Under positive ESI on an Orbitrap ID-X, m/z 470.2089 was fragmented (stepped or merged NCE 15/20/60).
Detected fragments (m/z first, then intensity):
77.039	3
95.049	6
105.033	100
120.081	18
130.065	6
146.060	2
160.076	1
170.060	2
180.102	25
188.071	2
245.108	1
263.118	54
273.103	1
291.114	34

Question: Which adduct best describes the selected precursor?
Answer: [M+H]+
Question: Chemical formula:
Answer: C28H27N3O4
Question: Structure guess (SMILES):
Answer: COC(=O)C(Cc1ccccc1)NC(=O)C(Cc1c[nH]c2ccccc12)NC(=O)c1ccccc1
